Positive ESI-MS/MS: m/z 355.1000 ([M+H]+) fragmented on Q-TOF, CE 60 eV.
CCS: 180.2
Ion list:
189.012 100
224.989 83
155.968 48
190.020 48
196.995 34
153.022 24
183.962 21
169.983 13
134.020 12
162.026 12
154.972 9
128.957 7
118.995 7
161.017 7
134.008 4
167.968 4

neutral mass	354.0917
precursor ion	C15H20ClN4O2S+
fragments	224.989 C9H6ClN2OS+; 196.995 C8H6ClN2S+; 189.012 C9H5N2OS+
formula	C15H19ClN4O2S
rdbe	8
groups	amide, alcohol, tertiary amine, piperazine, thiophene, pyrazole, aryl chloride
smiles	C(CO)N1CCN(C(=O)c2cn(C)nc2-c2ccc(Cl)s2)CC1
